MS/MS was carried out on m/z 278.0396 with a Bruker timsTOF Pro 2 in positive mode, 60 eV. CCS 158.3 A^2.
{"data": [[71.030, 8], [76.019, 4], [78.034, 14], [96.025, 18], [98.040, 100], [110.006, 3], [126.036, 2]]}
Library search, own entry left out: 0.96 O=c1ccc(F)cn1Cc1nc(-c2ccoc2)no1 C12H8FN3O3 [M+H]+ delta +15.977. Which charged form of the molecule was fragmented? [M+H]+. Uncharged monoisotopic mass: 277.0321. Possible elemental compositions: C12H8FN3O2S (+0.7 ppm), C11H13ClFNO2S (-5.9 ppm), C8H17Cl2NO3S (+6.2 ppm), C9H10Cl2FN5 (+9.4 ppm), C10H7F4N3S (+9.5 ppm); 41 CHNOPSFCl formulas within 10 ppm. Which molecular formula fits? C12H8FN3O2S. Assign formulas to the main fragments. 98.040 C5H5FN+; 96.025 C5H3FN+; 78.034 C5H4N+. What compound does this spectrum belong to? 5-fluoro-1-{[3-(thiophen-3-yl)-1,2,4-oxadiazol-5-yl]methyl}-1,2-dihydropyridin-2-one. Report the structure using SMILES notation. O=c1ccc(F)cn1Cc1nc(-c2ccsc2)no1.
